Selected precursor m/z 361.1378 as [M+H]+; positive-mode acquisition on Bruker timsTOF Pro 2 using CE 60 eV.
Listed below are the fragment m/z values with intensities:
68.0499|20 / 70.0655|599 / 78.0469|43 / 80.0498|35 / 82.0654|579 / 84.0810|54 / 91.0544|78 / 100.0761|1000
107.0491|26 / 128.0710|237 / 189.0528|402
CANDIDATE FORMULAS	C16H19F3N2O4 (+2.3 ppm), C13H27Cl2FN4S (-3.4 ppm), C24H18F2O (-5.7 ppm), C14H17ClN10 (-5.8 ppm), C15H25N2O4PS (+9.0 ppm); 95 CHNOPSFCl formulas within 10 ppm
FORMULA	C16H19F3N2O4
GROUPS	carboxylic acid; amide; tertiary amine; benzene ring; pyrrolidine; trifluoromethyl
SMILES	O=C(CN1CCCC1C(=O)O)NCc1cccc(OCC(F)(F)F)c1
